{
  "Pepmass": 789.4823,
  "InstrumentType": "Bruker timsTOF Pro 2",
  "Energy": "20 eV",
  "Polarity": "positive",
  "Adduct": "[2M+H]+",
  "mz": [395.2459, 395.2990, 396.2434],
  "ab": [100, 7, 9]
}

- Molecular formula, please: C20H31FN4O3
- Precursor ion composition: C40H63F2N8O6+
